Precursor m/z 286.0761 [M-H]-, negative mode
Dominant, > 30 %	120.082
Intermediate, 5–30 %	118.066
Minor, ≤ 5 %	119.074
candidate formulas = C8H13F4N5S (+2.1 ppm), C12H17NO5S (+2.2 ppm), C8H11ClFN9 (+8.3 ppm); 35 CHNOPSFCl formulas within 10 ppm
formula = C12H17NO5S
precursor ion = C12H16NO5S-
fragments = 120.082 C8H10N-, 118.066 C8H8N-
smiles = S(=O)(=O)(CCOC)Nc1cc(C)c(C)cc1C(=O)O
instrument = Bruker timsTOF Pro 2
collision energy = 60 eV
ccs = 163.7
